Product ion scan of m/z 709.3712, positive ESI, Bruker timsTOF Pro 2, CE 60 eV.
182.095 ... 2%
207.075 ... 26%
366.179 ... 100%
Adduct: [2M+Na]+
Formula: C19H25N3O3
Fragments: 366.179 C19H25N3NaO3+, 207.075 C8H12N2NaO3+
Groups: amide; urea; benzene ring; morpholine; alkyne
Smiles: c1cc(C)ccc1CN(CC#C)C(=O)NCCC(=O)N1CCOCC1
Name: 3-[(4-methylphenyl)methyl]-1-[3-(morpholin-4-yl)-3-oxopropyl]-3-(prop-2-yn-1-yl)urea
